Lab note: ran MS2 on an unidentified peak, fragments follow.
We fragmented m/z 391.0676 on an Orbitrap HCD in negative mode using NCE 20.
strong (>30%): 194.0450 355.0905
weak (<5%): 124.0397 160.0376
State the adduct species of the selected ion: [M+Cl]-
Calculate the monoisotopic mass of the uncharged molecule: 356.0984
Fragment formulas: 355.0905 C16H14F3N2O4-, 194.0450 C9H8NO4-
Molecular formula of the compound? C16H15F3N2O4
Total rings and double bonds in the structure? 9
Functional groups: amide; alcohol; methoxy; benzene ring; pyridine; trifluoromethyl
What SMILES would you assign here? COc1cn(CC(=O)Nc2cccc(C(F)(F)F)c2)c(CO)cc1=O
